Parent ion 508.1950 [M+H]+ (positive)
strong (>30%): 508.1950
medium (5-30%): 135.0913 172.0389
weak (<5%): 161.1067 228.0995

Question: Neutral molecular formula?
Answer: C27H24F3N5O2
Question: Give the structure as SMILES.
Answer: O=C(Nc1cc(C(F)(F)F)ccc1N1CCN(Cc2ccccn2)CC1)c1ccc(-c2ccncc2)o1
Question: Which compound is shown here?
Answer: SPHINX31
Question: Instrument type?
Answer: Orbitrap ID-X
Question: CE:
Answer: 20% (normalized)
